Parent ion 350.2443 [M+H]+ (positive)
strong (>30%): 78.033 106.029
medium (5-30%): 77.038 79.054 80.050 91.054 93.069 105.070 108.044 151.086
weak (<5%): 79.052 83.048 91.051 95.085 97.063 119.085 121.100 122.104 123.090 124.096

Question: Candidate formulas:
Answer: C19H31N3O3 (+1.4 ppm), C14H32ClN7O (+3.8 ppm), C18H36ClNO3 (-3.9 ppm), C17H28FN7 (-5.7 ppm), C16H35N3O3S (-8.3 ppm); 16 CHNOPSFCl formulas within 10 ppm
Question: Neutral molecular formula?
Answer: C19H31N3O3
Question: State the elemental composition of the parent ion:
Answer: C19H32N3O3+
Question: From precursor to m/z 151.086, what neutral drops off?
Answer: C11H21NO2
Question: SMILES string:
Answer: CN(C)C(=O)c1ccc(CNC(C2CCOCC2)C2(CO)CCC2)[nH]1
Question: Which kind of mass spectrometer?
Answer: Bruker timsTOF Pro 2
Question: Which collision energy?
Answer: 60 eV
Question: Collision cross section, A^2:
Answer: 185.8
